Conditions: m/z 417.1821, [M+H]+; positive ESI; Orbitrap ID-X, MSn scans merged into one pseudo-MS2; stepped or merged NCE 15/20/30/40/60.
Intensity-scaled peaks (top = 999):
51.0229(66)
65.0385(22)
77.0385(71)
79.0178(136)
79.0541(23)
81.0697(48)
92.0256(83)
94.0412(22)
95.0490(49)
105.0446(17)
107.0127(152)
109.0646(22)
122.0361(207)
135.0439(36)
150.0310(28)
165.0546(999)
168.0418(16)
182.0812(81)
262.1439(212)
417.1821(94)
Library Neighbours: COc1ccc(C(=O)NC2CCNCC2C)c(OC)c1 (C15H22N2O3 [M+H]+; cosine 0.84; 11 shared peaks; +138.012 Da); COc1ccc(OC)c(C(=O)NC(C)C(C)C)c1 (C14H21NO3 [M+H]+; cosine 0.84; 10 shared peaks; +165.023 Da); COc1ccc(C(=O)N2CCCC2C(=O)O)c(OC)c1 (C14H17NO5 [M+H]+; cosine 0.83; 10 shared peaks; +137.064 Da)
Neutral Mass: 416.1748
Candidate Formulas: C22H25FN2O5 (+0.2 ppm), C10H25F5N8O2S (+1.7 ppm), C16H26FN6O4P (+2.7 ppm), C14H24N8O7 (-4.7 ppm); 69 CHNOPSFCl formulas within 5 ppm
Formula: C22H25FN2O5
Precursor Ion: C22H26FN2O5+
Fragments: 262.1439 C15H20NO3+; 165.0546 C9H9O3+; 122.0361 C7H6O2+
Smiles: COc1ccc(C(=O)NC2CCCC(OC(=O)Nc3ccc(F)cc3)C2)c(OC)c1
